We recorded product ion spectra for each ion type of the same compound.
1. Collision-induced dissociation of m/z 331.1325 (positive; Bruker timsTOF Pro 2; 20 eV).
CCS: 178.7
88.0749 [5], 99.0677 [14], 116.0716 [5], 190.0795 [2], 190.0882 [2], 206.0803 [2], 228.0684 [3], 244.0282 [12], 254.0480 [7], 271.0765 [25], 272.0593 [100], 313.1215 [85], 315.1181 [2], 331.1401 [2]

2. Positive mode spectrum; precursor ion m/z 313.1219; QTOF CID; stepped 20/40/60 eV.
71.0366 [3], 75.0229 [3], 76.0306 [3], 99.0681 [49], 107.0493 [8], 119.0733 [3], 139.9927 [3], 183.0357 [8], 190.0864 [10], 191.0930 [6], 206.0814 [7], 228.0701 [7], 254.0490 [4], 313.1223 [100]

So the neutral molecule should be 330.1252 from 331.1325 as [M+H]+; 330.1252 from 313.1219 as [M+H-H2O]+.
Give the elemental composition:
C14H22N2O5S
Fragment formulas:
from the [M+H]+ precursor, 313.1215 C14H21N2O4S+; 272.0593 C11H14NO5S+; 271.0765 C11H15N2O4S+; 254.0480 C11H12NO4S+; 99.0677 C5H9NO+
Output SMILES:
CC(C)NS(=O)(=O)c1ccc(OCC(=O)NCCCO)cc1
